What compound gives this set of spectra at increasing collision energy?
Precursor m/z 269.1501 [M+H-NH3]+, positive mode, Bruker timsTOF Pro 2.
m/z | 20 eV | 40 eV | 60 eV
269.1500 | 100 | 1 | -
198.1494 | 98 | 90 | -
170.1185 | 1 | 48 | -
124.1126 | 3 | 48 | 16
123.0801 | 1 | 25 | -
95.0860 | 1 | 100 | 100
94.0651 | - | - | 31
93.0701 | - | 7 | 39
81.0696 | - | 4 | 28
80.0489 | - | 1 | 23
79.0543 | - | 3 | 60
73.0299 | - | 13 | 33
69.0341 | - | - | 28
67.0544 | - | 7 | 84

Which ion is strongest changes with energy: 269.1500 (C13H21N2O4+) at the low end, 95.0860 (C7H11+) at the high end.
Question: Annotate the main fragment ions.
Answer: 198.1494 C11H20NO2+; 170.1185 C9H16NO2+; 124.1126 C8H14N+; 123.0801 C8H11O+; 95.0860 C7H11+; 94.0651 C6H8N+; 93.0701 C7H9+; 81.0696 C6H9+
Question: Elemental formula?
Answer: C13H23N3O4
Question: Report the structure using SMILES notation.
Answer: CCOC(=O)C1CCC(C)N(CC(=O)NC(N)=O)C1C
